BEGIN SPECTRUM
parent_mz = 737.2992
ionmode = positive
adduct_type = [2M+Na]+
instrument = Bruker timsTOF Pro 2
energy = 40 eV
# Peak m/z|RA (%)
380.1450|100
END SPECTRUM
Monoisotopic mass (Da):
357.1552
MolecularFormula:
C18H22F3NO3
Best-matching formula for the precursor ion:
C36H44F6N2NaO6+
